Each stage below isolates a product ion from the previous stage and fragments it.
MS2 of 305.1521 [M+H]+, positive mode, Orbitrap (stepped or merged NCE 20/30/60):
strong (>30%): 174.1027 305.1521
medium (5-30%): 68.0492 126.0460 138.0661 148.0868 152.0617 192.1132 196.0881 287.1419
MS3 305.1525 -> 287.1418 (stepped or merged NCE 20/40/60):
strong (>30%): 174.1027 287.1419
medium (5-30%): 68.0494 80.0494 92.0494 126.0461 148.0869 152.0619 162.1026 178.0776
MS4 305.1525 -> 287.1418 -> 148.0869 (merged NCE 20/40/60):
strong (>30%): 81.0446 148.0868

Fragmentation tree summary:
C14H18FN6O+ -(H2O)-> C14H16FN6+ -(C6H6FN3)-> C8H10N3+
Question: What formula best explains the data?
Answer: C14H17FN6O
Question: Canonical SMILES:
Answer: Fc1cnc(NCC2CCC(c3nc(C4CC4)n[nH]3)O2)nc1
